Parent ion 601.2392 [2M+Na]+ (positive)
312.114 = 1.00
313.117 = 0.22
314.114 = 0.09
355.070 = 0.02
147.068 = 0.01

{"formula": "C15H19N3OS", "instrument": "Bruker timsTOF Pro 2", "collision_energy": "stepped 20/40/60 eV", "ccs": "232.7"}
